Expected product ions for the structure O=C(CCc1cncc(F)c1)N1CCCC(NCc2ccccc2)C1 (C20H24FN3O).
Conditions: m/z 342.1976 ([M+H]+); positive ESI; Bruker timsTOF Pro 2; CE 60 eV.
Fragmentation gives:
{"mz": [65.0389,84.0809,91.0544,124.0558,152.0513], "intensity": [4,26,100,10,4]}
Ion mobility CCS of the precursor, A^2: 173.6
